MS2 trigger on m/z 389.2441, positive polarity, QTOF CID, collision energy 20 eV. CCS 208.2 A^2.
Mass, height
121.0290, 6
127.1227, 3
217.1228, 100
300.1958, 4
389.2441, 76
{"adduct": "[M+H]+", "neutral_mass": "388.2362", "formula": "C22H32N2O4", "smiles": "CN(CC(=O)O)C1CCN(C(=O)c2ccc(OCC3CCCCC3)cc2)CC1"}
